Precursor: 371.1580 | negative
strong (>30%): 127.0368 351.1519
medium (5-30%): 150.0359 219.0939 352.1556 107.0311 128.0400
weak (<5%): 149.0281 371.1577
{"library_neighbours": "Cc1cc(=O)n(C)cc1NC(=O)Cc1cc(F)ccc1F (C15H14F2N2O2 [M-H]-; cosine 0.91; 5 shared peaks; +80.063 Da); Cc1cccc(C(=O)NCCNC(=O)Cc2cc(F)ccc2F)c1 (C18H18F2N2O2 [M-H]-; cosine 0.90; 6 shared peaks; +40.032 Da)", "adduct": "[M-H]-", "candidate_formulas": "C12H24F3N6O2P (+0.6 ppm), C21H22F2N2O2 (+0.9 ppm), C13H21FN8O4 (-4.6 ppm), C14H19F3N8O (+5.1 ppm), C18H26F2N2O2S (-8.1 ppm); 82 CHNOPSFCl formulas within 10 ppm", "formula": "C21H22F2N2O2", "fragments": "351.1519 C21H20FN2O2-; 219.0939 C12H12FN2O-; 150.0359 C8H5FNO-; 149.0281 C8H4FNO-; 127.0368 C7H5F2-", "smiles": "Fc1cccc(CC(=O)NC2CCN(C(=O)CCc3ccccc3)C2)c1F", "instrument": "Bruker timsTOF Pro 2", "collision_energy": "20/40/60 eV combined", "ccs": "193.2"}
